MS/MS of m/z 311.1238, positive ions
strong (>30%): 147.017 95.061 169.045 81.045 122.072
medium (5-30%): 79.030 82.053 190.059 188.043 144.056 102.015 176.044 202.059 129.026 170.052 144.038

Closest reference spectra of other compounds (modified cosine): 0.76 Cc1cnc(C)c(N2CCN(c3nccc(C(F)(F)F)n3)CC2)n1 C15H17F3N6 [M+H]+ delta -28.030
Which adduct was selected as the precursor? [M+H]+
Exact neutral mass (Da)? 310.1154
Formulas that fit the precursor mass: C16H23O2PS (+2.9 ppm), C13H13F3N6 (+3.7 ppm), C17H17F3O2 (-5.0 ppm), C13H21F2O4P (+6.4 ppm), C17H20ClFO2 (+9.5 ppm); 45 CHNOPSFCl formulas within 10 ppm
Which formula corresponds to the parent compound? C13H13F3N6
What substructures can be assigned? piperazine, pyrimidine, trifluoromethyl
Which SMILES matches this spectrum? FC(F)(F)c1ccnc(N2CCN(c3cnccn3)CC2)n1
Instrument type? Bruker timsTOF Pro 2
Collision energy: 60 eV
Collision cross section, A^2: 173.5
